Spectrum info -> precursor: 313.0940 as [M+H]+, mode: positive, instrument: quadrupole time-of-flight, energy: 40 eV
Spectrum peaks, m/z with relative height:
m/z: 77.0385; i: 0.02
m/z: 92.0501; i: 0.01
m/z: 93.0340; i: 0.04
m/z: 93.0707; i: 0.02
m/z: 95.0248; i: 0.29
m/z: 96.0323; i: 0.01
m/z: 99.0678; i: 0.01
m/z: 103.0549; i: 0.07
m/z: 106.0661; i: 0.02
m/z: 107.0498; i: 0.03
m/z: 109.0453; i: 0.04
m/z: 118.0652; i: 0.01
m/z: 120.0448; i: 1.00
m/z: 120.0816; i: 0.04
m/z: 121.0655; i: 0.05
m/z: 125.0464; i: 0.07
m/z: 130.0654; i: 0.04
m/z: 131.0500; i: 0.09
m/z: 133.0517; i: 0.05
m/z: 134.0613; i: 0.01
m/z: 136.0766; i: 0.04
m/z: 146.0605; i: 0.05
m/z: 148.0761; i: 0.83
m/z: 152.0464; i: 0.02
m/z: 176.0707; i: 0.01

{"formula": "C15H12N4O4", "smiles": "CC1Oc2ccccc2N(Cc2nc(-c3cocn3)no2)C1=O"}
